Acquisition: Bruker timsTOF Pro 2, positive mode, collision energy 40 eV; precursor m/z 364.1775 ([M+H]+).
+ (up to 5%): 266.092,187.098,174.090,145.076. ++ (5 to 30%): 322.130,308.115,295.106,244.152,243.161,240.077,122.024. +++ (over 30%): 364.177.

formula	C20H21N5O2
smiles	O=C(Nc1ccc(-c2nnc3n2CCCCCC3)cc1)c1ccc(=O)[nH]c1
